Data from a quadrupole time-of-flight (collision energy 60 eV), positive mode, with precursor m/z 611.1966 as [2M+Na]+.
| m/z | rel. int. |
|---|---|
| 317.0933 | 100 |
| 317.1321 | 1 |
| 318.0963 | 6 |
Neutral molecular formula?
C14H18N2O3S
Assign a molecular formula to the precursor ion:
C28H36N4NaO6S2+
Assigned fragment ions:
317.0933 C14H18N2NaO3S+
